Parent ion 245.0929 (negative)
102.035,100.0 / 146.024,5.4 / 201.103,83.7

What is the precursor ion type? [M-H]-
Best-fit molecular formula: C13H14N2O3
Precursor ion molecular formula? C13H13N2O3-
Major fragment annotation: 201.103 C12H13N2O-
List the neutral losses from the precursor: CO2 (carbon dioxide) to 201.103
Unsaturation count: 8
Structure, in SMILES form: CC(C)Cn1nc(C(=O)O)c2ccccc2c1=O
Instrument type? Orbitrap ID-X
Energy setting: NCE 15
